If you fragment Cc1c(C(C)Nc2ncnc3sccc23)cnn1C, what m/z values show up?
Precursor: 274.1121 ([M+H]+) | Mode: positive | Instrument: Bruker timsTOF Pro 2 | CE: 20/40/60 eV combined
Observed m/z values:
82.066  37 / 123.092  1000 / 135.002  149 / 152.028  945
Collision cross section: 167.7
